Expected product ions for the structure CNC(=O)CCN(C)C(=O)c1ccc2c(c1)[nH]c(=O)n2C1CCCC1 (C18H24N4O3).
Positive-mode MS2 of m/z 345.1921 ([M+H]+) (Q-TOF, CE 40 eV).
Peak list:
133.0404:10%; 161.0355:100%; 229.0978:24%
